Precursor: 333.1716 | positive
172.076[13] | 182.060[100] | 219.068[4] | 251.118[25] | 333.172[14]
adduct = [M+H]+
neutral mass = 332.1637
candidate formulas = C14H25ClF4N2 (+0.3 ppm), C20H20N4O (+1.8 ppm), C9H23ClF2N8O (-2.5 ppm), C14H27F3O3S (+3.1 ppm); 22 CHNOPSFCl formulas within 5 ppm
formula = C20H20N4O
smiles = Cc1cnn(C2CCN(C(=O)c3cncc(-c4ccccc4)c3)C2)c1
instrument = Orbitrap ID-X
collision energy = 30% (normalized)
